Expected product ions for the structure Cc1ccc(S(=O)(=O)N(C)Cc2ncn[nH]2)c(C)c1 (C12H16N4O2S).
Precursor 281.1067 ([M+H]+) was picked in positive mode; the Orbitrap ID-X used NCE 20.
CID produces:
281.1070 83 C12H17N4O2S+
250.0646 4 C11H12N3O2S+
238.0645 17
212.0739 6 C10H14NO2S+
200.0740 12 C9H14NO2S+
175.0284 100 C4H7N4O2S+
169.0318 69 C8H9O2S+
133.0759 14
123.0803 35
111.0664 33 C4H7N4+
105.0698 11 C8H9+
100.0505 5
